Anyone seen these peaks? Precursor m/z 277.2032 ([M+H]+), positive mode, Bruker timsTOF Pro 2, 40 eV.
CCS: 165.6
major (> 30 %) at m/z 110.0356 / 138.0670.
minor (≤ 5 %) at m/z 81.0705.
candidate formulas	C12H25FN4O2 (-0.8 ppm), C15H24N4O (+3.3 ppm), C14H28O5 (+8.1 ppm); 8 CHNOPSFCl formulas within 10 ppm
formula	C15H24N4O
precursor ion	C15H25N4O+
smiles	CCn1nc(C)c(C(=O)N2CCC(C)C3(CCC3)C2)n1
name	6-(2-ethyl-5-methyl-2H-1,2,3-triazole-4-carbonyl)-9-methyl-6-azaspiro[3.5]nonane
